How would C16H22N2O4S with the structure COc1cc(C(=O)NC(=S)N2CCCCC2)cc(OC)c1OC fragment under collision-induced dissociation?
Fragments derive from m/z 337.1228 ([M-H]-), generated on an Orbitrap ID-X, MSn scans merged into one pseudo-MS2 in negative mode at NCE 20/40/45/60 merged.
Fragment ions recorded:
peakList <- data.frame(mz_values = c(41.003, 57.975, 82.006, 95.014, 110.001, 123.009, 125.024, 137.996, 138.032, 153.019, 153.056, 184.020, 277.065, 307.077, 337.123),
  intensity_values = c(48, 513, 248, 278, 133, 411, 61, 104, 377, 160, 110, 47, 40, 112, 1000),
  assignment = c(NA, "CNS-", NA, NA, NA, NA, NA, NA, NA, NA, "C8H9O3-", NA, "C13H13N2O3S-", "C14H15N2O4S-", "C16H21N2O4S-"))
